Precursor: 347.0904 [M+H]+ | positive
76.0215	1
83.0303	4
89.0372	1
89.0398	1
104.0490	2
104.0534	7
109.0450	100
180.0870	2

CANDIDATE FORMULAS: C14H19FN2O3S2 (+2.9 ppm), C15H19ClO7 (+3.4 ppm), C10H16F6O6 (-5.7 ppm); 107 CHNOPSFCl formulas within 10 ppm
FORMULA: C14H19FN2O3S2
SMILES: c1cc(CC(=O)NCCS(=O)(=O)N2CCSCC2)ccc1F
NAME: 2-(4-fluorophenyl)-N-[2-(thiomorpholine-4-sulfonyl)ethyl]acetamide
INSTRUMENT: Bruker timsTOF Pro 2
COLLISION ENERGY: 60 eV
CCS: 178.7
